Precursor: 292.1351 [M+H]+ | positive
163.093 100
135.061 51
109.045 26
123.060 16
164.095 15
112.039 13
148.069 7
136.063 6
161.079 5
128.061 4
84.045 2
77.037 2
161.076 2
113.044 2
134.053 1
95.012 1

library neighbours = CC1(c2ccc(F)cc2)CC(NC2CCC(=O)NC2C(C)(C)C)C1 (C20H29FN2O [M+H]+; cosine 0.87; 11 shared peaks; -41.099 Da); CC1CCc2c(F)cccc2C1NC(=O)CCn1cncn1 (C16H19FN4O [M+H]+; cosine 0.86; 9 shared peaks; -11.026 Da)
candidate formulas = C16H18FNO3 (+2.6 ppm), C16H21NO2S (-5.1 ppm), C10H20F3NO5 (-5.3 ppm), C13H22FNO3S (-9.0 ppm); 23 CHNOPSFCl formulas within 10 ppm
formula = C16H18FNO3
smiles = CC1CCc2c(F)cccc2C1NC(=O)C1CC1C(=O)O
name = 2-[(5-fluoro-2-methyl-1,2,3,4-tetrahydronaphthalen-1-yl)carbamoyl]cyclopropane-1-carboxylic acid
instrument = Bruker timsTOF Pro 2
collision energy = 40 eV
ccs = 167.4
